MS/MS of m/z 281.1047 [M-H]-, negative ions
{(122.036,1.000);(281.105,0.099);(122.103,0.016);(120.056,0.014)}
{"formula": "C15H14N4O2", "fragments": "122.036 C5H4N3O-", "smiles": "Cc1ccc(-c2cc(C(=O)Nc3cc(C)n[nH]3)on2)cc1", "name": "N-(3-methyl-1H-pyrazol-5-yl)-3-(4-methylphenyl)-1,2-oxazole-5-carboxamide", "instrument": "Bruker timsTOF Pro 2", "collision_energy": "20 eV", "ccs": "172.9"}
